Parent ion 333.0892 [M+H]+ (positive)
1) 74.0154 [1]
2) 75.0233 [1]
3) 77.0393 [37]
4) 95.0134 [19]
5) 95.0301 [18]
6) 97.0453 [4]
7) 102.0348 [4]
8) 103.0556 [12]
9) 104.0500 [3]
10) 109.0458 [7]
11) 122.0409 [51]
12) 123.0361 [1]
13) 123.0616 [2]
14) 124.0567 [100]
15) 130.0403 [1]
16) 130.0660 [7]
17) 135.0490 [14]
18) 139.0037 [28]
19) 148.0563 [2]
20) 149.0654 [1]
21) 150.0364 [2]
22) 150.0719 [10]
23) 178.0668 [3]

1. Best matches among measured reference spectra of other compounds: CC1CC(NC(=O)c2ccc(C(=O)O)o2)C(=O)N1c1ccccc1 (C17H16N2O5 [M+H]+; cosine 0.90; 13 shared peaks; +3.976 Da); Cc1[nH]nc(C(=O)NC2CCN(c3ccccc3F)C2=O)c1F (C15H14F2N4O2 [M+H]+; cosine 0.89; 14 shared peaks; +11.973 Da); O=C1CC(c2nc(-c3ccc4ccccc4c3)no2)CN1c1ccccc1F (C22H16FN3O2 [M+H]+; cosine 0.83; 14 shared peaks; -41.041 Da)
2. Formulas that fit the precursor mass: C16H13FN2O5 (+3.2 ppm), C19H18ClFS (+5.3 ppm), C13H23ClF2OS2 (-8.3 ppm); 90 CHNOPSFCl formulas within 10 ppm
3. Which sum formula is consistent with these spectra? C16H13FN2O5
4. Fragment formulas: 150.0719 C9H9FN+, 135.0490 C8H6FN+, 124.0567 C7H7FN+, 122.0409 C7H5FN+, 109.0458 C7H6F+, 104.0500 C7H6N+, 97.0453 C6H6F+, 95.0301 C6H4F+
5. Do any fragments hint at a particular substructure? 109.0458 = fluorobenzyl
6. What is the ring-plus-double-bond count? 11
7. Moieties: carboxylic acid, amide, lactam, benzene ring, furan, aryl fluoride
8. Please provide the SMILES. O=C(O)c1ccc(C(=O)NC2CCN(c3ccccc3F)C2=O)o1
9. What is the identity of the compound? 5-{[1-(2-fluorophenyl)-2-oxopyrrolidin-3-yl]carbamoyl}furan-2-carboxylic acid
10. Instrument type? Bruker timsTOF Pro 2
11. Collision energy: 60 eV
12. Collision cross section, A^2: 176.5
